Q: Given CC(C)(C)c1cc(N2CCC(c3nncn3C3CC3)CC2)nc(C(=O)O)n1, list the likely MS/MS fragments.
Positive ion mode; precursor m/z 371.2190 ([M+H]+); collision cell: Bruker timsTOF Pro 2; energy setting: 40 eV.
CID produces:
#mz,Abundance (%),Annotation
327.2296,100,C18H27N6+
312.2057,9,
176.1188,8,C10H14N3+
216.1497,7,C13H18N3+
178.1341,5,C10H16N3+
311.1984,5,C17H23N6+
190.1343,5,C11H16N3+
285.1837,4,
271.1670,4,C14H19N6+
284.1865,3,
297.1822,3,C16H21N6+
150.1028,2,C8H12N3+
